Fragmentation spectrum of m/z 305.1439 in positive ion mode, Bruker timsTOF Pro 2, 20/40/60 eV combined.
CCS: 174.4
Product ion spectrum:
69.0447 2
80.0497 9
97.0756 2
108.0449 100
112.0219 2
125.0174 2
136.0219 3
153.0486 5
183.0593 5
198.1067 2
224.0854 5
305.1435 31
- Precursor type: [M+H]+
- Formula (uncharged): C15H20N4OS
- Molecule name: 3-(1-ethyl-1H-pyrazol-4-yl)-4-(4-methyl-1H-pyrrole-3-carbonyl)thiomorpholine
- Report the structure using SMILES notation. CCn1cc(C2CSCCN2C(=O)c2c[nH]cc2C)cn1
